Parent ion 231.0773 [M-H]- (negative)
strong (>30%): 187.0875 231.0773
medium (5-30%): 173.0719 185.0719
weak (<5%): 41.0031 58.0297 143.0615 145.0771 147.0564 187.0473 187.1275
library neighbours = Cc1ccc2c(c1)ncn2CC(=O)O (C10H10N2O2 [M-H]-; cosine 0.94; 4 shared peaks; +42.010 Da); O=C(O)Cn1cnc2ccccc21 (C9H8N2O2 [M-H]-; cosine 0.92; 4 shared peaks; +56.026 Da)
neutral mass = 232.0848
formula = C12H12N2O3
neutral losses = CO2 (carbon dioxide) to 187.0875, CH2O2 (formic acid (or H2O + CO)) to 185.0719
rdbe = 8
smiles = CC(=O)Nc1cccc2c1ccn2CC(=O)O
instrument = Orbitrap ID-X
collision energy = NCE 15%
